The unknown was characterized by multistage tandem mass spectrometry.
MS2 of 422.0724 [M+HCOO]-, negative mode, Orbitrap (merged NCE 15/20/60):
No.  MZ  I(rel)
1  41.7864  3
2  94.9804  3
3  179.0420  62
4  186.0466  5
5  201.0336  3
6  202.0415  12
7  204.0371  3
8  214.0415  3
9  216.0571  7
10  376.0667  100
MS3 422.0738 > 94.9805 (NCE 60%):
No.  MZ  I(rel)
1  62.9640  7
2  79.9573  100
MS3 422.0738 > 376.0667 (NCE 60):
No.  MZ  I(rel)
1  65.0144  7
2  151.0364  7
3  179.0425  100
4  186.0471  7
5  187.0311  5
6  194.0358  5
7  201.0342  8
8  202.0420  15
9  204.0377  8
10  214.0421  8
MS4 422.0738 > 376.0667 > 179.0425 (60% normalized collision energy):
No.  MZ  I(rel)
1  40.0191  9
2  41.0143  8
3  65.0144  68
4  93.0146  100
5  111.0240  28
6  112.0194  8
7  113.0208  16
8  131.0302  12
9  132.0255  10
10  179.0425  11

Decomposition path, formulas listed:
C19H15ClF2N3O4- -(CH2O2)-> C18H13ClF2N3O2- -(C9H8ClNO2)-> C9H5F2N2-
1. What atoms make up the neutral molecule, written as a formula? C18H14ClF2N3O2
2. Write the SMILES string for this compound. O=C(NCC(O)c1cccc(Cl)c1)c1cn[nH]c1-c1c(F)cccc1F
